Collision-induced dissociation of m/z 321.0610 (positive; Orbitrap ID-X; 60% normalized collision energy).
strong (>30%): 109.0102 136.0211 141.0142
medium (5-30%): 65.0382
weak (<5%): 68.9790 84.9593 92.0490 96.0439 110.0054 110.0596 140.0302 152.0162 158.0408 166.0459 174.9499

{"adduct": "[M+H]+", "candidate_formulas": "C14H10F2N4OS (-1.9 ppm), C9H10F6N4S (+2.1 ppm), C8H15ClF2N4O3S (+4.9 ppm); 43 CHNOPSFCl formulas within 5 ppm", "formula": "C14H10F2N4OS", "fragments": "141.0142 C7H3F2O+", "smiles": "O=C(NCc1cn(-c2ccsc2)nn1)c1c(F)cccc1F"}
